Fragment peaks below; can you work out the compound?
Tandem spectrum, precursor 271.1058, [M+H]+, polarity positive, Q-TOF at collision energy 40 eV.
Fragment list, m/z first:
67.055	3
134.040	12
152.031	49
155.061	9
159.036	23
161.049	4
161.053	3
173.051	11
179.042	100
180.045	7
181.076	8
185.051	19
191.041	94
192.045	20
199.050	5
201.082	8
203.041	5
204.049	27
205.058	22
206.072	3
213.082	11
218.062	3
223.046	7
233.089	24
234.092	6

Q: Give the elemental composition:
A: C13H13F3N2O
Q: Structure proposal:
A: N#Cc1ccc(C(F)(F)F)c(NCC2CCOC2)c1
